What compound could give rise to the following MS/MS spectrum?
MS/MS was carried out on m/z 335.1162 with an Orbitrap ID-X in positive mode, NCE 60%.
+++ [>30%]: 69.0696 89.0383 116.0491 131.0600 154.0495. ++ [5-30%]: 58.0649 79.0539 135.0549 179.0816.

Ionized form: [M+H]+
Neutral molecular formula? C15H18N4O3S
Canonical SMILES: CCC(C#N)(CC)c1nc(Cc2cccc(S(N)(=O)=O)c2)no1
